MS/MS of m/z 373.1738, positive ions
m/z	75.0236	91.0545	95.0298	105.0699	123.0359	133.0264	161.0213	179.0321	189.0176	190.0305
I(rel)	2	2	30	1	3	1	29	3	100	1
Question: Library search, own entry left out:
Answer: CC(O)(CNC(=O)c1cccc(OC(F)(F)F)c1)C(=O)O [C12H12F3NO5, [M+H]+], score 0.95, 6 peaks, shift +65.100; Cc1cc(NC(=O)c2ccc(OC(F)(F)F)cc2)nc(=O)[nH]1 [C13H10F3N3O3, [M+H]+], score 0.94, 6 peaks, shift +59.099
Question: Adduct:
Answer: [M+H]+
Question: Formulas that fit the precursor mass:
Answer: C13H29FN4O3S2 (0.0 ppm), C18H23F3N2O3 (+1.2 ppm), C23H29ClS (-3.6 ppm); 80 CHNOPSFCl formulas within 10 ppm
Question: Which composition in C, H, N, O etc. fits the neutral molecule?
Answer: C18H23F3N2O3
Question: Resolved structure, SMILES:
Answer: NC1CCOC(C2CCN(C(=O)c3cccc(OC(F)(F)F)c3)CC2)C1
Question: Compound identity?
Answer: 2-{1-[3-(trifluoromethoxy)benzoyl]piperidin-4-yl}oxan-4-amine
Question: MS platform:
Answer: Bruker timsTOF Pro 2
Question: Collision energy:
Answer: 60 eV
Question: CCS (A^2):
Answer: 182.6
